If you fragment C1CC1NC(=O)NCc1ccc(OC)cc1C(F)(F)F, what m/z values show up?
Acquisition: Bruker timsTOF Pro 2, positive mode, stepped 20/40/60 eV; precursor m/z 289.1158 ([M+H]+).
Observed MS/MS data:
big peaks, over 30%: [189.053 [C9H8F3O+]]
mid-size peaks, 5 to 30%: [109.045, 166.067, 145.027 [C7H4F3+], 141.051 [C8H7F2+], 91.054 [C7H7+], 146.034 [C7H5F3+], 139.056 [C8H8FO+]]
